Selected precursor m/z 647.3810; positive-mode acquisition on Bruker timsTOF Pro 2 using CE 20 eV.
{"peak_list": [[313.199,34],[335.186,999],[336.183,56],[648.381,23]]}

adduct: [2M+Na]+
neutral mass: 312.1950
formula: C18H24N4O
